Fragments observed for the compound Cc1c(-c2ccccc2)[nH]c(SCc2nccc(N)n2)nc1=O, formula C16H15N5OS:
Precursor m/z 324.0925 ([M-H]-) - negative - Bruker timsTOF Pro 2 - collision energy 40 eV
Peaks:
200.0844:100
215.0274:45
92.0262:35
251.0959:29
290.1057:15
225.0834:14
212.0816:11
230.0522:10
291.1109:10
185.0776:8
185.0709:7
157.0786:7
67.0314:6
249.0738:6
92.0285:5
229.0456:4
CCS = 179.1
